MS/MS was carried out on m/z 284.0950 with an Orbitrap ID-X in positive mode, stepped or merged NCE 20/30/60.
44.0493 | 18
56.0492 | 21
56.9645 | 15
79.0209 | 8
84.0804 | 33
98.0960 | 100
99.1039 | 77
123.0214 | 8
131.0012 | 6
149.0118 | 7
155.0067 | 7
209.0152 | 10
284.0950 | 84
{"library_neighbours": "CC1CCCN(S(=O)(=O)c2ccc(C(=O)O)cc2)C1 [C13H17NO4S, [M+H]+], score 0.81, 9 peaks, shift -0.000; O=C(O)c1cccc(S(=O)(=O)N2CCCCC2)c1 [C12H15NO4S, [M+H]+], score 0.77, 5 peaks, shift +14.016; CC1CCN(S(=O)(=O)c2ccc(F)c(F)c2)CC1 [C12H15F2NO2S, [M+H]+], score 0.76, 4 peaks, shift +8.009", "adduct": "[M+H]+", "candidate_formulas": "C13H17NO4S (-0.4 ppm), C6H12ClF2N9 (+1.8 ppm), C12H15FN3O2P (-3.1 ppm), C14H18FNS2 (+4.4 ppm); 13 CHNOPSFCl formulas within 5 ppm", "formula": "C13H17NO4S", "fragments": "209.0152 C9H7NO3S+; 56.0492 C3H6N+; 44.0493 C2H6N+", "smiles": "CC1CCN(S(=O)(=O)c2ccc(C(=O)O)cc2)CC1"}
